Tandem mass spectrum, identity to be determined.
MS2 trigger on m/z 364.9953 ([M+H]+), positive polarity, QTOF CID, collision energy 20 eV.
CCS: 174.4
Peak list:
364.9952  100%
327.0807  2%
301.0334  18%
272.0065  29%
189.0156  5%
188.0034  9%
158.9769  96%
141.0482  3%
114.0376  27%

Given [M+H]+, one obtains M = 364.9953 - 1.0073 = 363.9880 Da.
Taking C13H14Cl2N2O2S2 from the 163 candidates at 10 ppm (+1.8 ppm error, RDBE 7).
Which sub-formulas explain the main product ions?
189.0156 C6H9N2OS2+, loss of C7H6Cl2O
158.9769 C7H5Cl2+, loss of C6H10N2O2S2
114.0376 C5H8NS+, loss of C8H7Cl2NO2S
Formula C13H14Cl2N2O2S2 - structure Cc1cnc(CCNS(=O)(=O)Cc2c(Cl)cccc2Cl)s1.
